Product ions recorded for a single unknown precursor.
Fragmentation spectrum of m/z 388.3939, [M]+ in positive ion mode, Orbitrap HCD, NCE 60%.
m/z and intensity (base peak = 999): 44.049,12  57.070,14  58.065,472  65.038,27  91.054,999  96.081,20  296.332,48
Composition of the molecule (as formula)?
C27H50N+
Which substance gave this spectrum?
N-Benzyldimethylstearyl ammonium
Annotated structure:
CCCCCCCCCCCCCCCCCC[N+](C)(C)Cc1ccccc1
